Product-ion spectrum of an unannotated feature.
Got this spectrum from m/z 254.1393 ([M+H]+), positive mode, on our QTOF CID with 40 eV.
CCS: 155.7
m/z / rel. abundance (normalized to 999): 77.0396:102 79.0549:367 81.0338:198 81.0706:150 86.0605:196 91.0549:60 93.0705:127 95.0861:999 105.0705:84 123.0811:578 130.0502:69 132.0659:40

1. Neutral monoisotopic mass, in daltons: 253.1314
2. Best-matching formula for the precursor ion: C13H20NO4+
3. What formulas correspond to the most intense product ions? 123.0811 C8H11O+, 95.0861 C7H11+, 93.0705 C7H9+, 86.0605 C4H8NO+, 81.0706 C6H9+, 81.0338 C5H5O+, 79.0549 C6H7+, 77.0396 C6H5+
4. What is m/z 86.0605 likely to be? C4H8NO+
5. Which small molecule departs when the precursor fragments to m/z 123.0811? C5H9NO3
6. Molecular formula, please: C13H19NO4
7. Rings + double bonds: 5
8. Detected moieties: carboxylic acid, amide, morpholine
9. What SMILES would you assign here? O=C(O)C1CN(C(=O)C2C3CCCCC32)CCO1
10. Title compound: 4-{bicyclo[4.1.0]heptane-7-carbonyl}morpholine-2-carboxylic acid
